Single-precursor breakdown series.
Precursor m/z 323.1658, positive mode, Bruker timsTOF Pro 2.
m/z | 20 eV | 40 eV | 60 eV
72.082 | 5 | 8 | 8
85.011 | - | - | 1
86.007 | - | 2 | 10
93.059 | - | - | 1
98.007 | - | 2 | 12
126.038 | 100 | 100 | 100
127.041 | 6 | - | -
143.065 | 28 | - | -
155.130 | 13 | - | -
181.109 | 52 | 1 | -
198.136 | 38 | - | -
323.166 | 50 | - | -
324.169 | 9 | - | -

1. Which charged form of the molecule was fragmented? [M+H]+
2. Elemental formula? C14H22N6OS
3. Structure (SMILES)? CN(C)CCn1cc(NC(=O)NC(C)(C)c2nccs2)cn1
